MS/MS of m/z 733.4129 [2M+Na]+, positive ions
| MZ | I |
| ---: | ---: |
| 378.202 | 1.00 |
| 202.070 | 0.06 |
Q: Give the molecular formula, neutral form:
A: C18H25N7O
Q: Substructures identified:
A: amide, imidazole
Q: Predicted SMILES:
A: CC1(C)CN(C(=O)c2nc3n(n2)CCCN3)C1c1nccn1CC1CC1
Q: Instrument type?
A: Bruker timsTOF Pro 2
Q: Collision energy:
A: 40 eV
Q: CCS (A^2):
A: 269.0
